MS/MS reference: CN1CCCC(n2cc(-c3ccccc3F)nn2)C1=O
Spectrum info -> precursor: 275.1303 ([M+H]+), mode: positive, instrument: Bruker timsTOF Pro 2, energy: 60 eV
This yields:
strong (>30%): 109.0455 [C7H6F+] 84.0817 [C5H10N+] 89.0393
medium (5-30%): 83.0299 82.0663 [C5H8N+] 112.0761 [C6H10NO+] 102.0348 164.0625 [C8H7FN3+]
weak (<5%): 116.0501 135.0484 122.0412 108.0369 110.0615 [C6H8NO+]
